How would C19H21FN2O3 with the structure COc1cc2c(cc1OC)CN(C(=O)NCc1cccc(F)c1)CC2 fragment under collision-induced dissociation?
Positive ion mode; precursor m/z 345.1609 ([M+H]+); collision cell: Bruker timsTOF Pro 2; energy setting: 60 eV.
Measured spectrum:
tall, above 30% of base peak: 79.054 / 91.054 / 103.054 / 105.070 / 107.049 / 109.045 / 119.050 / 121.065 / 134.073 / 135.045 / 150.068 / 165.092
